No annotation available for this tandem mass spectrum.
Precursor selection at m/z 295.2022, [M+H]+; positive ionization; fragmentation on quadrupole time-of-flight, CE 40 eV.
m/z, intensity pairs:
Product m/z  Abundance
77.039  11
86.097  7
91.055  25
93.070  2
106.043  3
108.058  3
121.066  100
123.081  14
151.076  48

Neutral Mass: 294.1943
Formula: C16H26N2O3
Groups: amide, methoxy, primary amine, benzene ring
Smiles: COc1ccc(OC)c(CN(C)C(=O)C(N)C(C)(C)C)c1
